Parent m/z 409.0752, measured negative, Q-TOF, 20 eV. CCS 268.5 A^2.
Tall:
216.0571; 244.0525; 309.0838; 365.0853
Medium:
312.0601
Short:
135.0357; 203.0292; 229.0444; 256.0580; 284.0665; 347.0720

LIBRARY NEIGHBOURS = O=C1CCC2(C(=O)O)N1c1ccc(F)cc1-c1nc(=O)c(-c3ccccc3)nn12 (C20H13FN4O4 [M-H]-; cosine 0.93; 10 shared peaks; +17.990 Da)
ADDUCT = [M-H]-
FORMULA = C20H12F2N4O4
FRAGMENTS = 365.0853 C19H11F2N4O2-; 312.0601 C16H8F2N3O2-; 244.0525 C12H7FN3O2-
NEUTRAL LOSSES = CO2 (carbon dioxide) to 365.0853
SMILES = O=C1CCC2(C(=O)O)N1c1ccc(F)cc1-c1nc(=O)c(-c3ccc(F)cc3)nn12
